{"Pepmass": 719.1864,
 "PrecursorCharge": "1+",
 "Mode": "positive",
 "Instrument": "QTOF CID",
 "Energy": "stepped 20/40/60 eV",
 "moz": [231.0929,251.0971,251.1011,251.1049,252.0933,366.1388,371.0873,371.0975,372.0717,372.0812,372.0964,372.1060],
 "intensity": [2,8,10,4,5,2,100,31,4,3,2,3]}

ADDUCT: [2M+Na]+
NEUTRAL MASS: 348.0978
FORMULA: C14H21FN2O3S2
GROUPS: amide; sulfone; tertiary amine; pyrrolidine; thiophene
SMILES: CN(CC1CC(F)CN1Cc1cccs1)C(=O)CS(C)(=O)=O
